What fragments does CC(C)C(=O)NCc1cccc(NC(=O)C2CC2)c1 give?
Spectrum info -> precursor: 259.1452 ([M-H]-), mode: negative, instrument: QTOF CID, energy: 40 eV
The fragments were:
{"mzs": [86.0606,92.0500,117.0440,118.0304,119.0617,121.0780,145.0394,160.0758,173.0833,187.0879,189.1027,191.1187,217.0980,259.1459],
 "intensities": [0.36,0.17,0.04,0.09,0.17,0.05,0.04,0.13,0.14,0.08,0.06,1.00,0.34,0.13]}
Collision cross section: 171.1
